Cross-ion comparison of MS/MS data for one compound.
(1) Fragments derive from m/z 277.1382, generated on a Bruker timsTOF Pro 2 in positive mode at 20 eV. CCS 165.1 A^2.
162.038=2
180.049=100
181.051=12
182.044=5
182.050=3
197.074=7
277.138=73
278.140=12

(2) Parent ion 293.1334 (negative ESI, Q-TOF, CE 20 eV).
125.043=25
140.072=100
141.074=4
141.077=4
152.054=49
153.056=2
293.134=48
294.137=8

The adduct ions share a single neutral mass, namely 294.1415 from 277.1382 as [M+H-H2O]+, 294.1407 from 293.1334 as [M-H]-.
Formula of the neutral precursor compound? C15H22N2O2S. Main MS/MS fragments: from the [M-H]- precursor, 152.054 C8H10NS-, 140.072 C7H10NO2-. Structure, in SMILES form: O=C(NCC(O)C1CCC1)c1scnc1C1CCCC1. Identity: N-(2-cyclobutyl-2-hydroxyethyl)-4-cyclopentyl-1,3-thiazole-5-carboxamide.
